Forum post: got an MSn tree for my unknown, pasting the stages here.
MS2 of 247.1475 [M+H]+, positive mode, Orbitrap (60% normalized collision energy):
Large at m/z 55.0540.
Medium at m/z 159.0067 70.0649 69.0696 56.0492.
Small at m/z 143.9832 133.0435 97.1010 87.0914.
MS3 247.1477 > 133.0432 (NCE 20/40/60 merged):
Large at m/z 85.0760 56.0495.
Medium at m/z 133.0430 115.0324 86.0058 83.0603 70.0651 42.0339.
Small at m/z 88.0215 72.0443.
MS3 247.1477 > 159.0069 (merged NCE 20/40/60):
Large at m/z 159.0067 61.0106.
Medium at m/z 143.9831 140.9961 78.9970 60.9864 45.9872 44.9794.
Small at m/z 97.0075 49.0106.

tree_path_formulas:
C11H23N2O2S+ -(C7H14O)-> C4H9N2OS+
{"formula": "C11H22N2O2S", "smiles": "NC1CCN(S(=O)(=O)CC2CCCCC2)C1"}
